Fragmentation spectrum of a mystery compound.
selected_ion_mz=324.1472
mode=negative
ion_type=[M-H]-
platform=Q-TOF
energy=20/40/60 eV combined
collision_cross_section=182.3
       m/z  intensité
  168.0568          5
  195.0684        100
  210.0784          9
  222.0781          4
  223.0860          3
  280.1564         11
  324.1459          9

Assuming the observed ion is [M-H]-, M is 324.1472 + 1.0073 = 325.1545 Da.
10 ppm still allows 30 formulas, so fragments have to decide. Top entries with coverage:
C14H28FNO2S2 -0.2 ppm, 96%
C17H19N5O2 +1.9 ppm, 100%
C13H24FNO7 +2.4 ppm, 96%
C15H24N3O3P -3.2 ppm, 94%
C9H23N7O4S +3.9 ppm, 100%
Fragment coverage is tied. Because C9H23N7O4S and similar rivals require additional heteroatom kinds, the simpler C17H19N5O2 is chosen (+1.9 ppm; RDBE 11).
Annotated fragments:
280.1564 C16H18N5-, loss of carbon dioxide (CO2)
222.0781 C12H8N5-, loss of C5H10O2
210.0784 C11H8N5-, loss of C6H10O2
195.0684 C11H7N4-, loss of C6H11NO2
Observed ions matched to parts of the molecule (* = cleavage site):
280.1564 *C(Nc1cc(-c2ccccc2)nc2ncnn12)C(C)CC
222.0781 *C(*)Nc1cc(-c2ccccc2)nc2ncnn12
210.0784 *Nc1cc(-c2ccccc2)nc2ncnn12
195.0684 *c1cc(-c2ccccc2)nc2ncnn12
So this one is (2S,3S)-3-methyl-2-({5-phenyl-[1,2,4]triazolo[1,5-a]pyrimidin-7-yl}amino)pentanoic acid, C17H19N5O2, with SMILES CCC(C)C(Nc1cc(-c2ccccc2)nc2ncnn12)C(=O)O.
